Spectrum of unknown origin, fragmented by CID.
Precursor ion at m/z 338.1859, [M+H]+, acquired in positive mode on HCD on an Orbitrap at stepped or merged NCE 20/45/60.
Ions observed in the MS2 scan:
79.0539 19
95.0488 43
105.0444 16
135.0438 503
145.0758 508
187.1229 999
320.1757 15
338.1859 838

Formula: C20H23N3O2
Smiles: CCCn1c(CCNC(=O)c2ccccc2OC)nc2ccccc21
